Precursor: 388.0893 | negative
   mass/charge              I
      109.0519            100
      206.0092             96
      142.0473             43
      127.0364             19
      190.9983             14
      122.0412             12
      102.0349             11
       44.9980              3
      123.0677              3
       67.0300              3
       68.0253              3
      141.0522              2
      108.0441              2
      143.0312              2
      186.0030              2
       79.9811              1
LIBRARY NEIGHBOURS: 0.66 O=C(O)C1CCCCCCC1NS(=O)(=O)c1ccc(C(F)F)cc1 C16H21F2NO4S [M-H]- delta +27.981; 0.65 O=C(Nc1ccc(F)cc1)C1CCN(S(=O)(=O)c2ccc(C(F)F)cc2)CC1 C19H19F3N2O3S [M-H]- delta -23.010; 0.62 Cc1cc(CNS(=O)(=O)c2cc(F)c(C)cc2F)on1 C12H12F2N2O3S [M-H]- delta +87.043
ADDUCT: [M+HCOO]-
FORMULA: C13H15F2N5O2S
FRAGMENTS: 206.0092 C7H6F2NO2S-, 190.9983 C7H5F2O2S-, 127.0364 C7H5F2-, 109.0519 C4H5N4-
SMILES: O=S(=O)(c1cccc(C(F)F)c1)N1CCN(c2ncn[nH]2)CC1
NAME: 1-[3-(difluoromethyl)benzenesulfonyl]-4-(1H-1,2,4-triazol-3-yl)piperazine
INSTRUMENT: Orbitrap ID-X
COLLISION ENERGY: NCE 60%
